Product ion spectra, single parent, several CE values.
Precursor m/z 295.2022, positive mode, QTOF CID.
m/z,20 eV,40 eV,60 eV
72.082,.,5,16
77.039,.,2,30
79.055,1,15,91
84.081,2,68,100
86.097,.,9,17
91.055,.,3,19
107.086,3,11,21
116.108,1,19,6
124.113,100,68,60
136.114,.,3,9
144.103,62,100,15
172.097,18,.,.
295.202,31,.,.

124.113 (C8H14N+) rules the low-energy spectrum, and 84.081 (C5H10N+) rules the high-energy one.
{"adduct": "[M+H]+", "fragments": "172.097 C8H14NO3+; 144.103 C7H14NO2+; 124.113 C8H14N+; 116.108 C6H14NO+; 107.086 C8H11+; 91.055 C7H7+; 86.097 C5H12N+; 84.081 C5H10N+", "formula": "C16H26N2O3", "smiles": "COCC(=O)NC(C(=O)N1CC2C3CCC(C3)C21)C(C)C"}
